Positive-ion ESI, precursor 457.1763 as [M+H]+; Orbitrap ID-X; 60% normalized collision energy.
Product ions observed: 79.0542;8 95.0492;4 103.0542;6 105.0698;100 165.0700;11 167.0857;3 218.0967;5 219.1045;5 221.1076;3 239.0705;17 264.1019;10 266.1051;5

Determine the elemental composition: C27H24N2O5. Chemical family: Biphenyls and derivatives. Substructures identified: carboxylic acid, carbamate, benzene ring. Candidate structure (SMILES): Cc1noc(-c2ccc(-c3ccc(CC(=O)O)cc3)cc2)c1NC(=O)OC(C)c1ccccc1.
